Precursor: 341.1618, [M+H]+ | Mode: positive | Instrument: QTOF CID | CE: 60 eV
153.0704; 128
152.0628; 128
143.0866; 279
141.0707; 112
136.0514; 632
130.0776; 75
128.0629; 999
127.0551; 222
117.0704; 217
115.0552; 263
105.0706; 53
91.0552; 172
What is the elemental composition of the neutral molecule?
C18H20N4O3
Predicted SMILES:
Cc1nnccc1NC(=O)N1CCC(c2ccccc2C(=O)O)CC1
